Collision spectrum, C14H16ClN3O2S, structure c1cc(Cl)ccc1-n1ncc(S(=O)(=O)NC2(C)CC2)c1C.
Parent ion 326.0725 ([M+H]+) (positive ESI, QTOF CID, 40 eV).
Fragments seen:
111.000, 3
117.058, 5
126.010, 3
130.066, 6
138.011, 8
151.019, 11
155.061, 4
156.068, 3
157.076, 15
164.027, 7
176.026, 3
177.022, 9
191.038, 12
192.045, 100
194.050, 5
257.015, 11
